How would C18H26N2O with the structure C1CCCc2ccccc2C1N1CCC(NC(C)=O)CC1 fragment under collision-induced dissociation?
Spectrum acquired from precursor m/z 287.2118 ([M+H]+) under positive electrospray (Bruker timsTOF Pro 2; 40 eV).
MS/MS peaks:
* 84.082:15 = C5H10N+
* 91.055:13 = C7H7+
* 103.055:2 = C8H7+
* 105.071:10 = C8H9+
* 115.055:4 = C9H7+
* 116.063:3 = C9H8+
* 117.071:33 = C9H9+
* 126.092:2 = C7H12NO+
* 129.071:2 = C10H9+
* 130.079:11 = C10H10+
* 143.087:7 = C11H11+
* 143.119:10 = C7H15N2O+
* 145.102:100 = C11H13+
